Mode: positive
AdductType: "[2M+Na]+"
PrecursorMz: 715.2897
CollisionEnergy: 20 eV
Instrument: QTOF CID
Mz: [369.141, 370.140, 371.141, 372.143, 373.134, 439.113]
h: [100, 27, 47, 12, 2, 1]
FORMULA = C16H21F3N2O3
